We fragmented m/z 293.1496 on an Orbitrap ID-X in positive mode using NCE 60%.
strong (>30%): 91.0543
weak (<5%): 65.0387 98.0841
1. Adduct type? [M+H]+
2. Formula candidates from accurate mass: C15H20N2O4 (+0.1 ppm), C8H17F5N6 (-4.0 ppm), C10H20F4N2O3 (+4.5 ppm); 11 CHNOPSFCl formulas within 5 ppm
3. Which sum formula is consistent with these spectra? C15H20N2O4
4. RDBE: 7
5. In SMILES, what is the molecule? C(OC(=O)N1CCCN(CC(=O)O)CC1)c1ccccc1
